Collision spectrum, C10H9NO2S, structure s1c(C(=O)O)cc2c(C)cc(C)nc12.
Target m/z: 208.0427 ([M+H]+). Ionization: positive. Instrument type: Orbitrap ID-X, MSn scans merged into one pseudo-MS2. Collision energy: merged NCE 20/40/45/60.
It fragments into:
```
44.9793 | 37,
51.0229 | 44,
77.0385 | 32,
78.0464 | 36,
95.0491 | 47,
103.0542 | 35,
104.0494 | 56,
120.0807 | 49,
121.0106 | 123,
122.0059 | 42,
122.0185 | 57,
130.0651 | 97,
131.0729 | 86,
148.0215 | 126,
149.0293 | 245,
162.0372 | 32,
163.0450 | 61,
164.0528 | 1000,
166.0321 | 194,
208.0427 | 891
```
